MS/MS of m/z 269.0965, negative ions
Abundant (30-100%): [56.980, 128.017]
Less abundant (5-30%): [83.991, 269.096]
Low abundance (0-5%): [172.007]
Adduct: [M-H]-
Formula: C12H18N2O3S
Smiles: C1CC(C)(NC(=O)c2cnc(C(C)O)s2)CCO1
Instrument: Orbitrap ID-X, MSn scans merged into one pseudo-MS2
Collision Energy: merged NCE 20/30/40/60
